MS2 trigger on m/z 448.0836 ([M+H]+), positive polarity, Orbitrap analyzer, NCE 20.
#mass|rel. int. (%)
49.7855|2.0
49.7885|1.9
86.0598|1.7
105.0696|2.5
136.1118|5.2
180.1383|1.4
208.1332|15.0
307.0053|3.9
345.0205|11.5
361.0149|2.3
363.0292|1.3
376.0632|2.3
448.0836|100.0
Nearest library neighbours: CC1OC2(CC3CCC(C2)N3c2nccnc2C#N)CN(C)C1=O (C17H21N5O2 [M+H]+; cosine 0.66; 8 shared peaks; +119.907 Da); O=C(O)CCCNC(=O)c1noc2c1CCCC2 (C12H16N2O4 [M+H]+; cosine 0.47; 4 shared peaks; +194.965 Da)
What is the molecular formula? C18H21BrF3N3O2
Exercise: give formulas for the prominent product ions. 345.0205 C14H13BrF3N2+, 307.0053 C11H11BrF3N2+, 208.1332 C12H18NO2+, 136.1118 C9H14N+
RDBE: 8
Proposed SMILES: CC1OC2(CC3CCC(C2)N3c2ncc(C(F)(F)F)cc2Br)CN(C)C1=O
